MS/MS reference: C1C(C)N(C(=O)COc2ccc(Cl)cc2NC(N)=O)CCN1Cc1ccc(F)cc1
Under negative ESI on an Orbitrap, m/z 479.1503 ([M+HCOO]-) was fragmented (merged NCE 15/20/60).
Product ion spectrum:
433.1424 100
390.1371 3
182.0010 20
154.0060 22
140.9983 19
126.0112 11
44.9978 3
41.9982 9
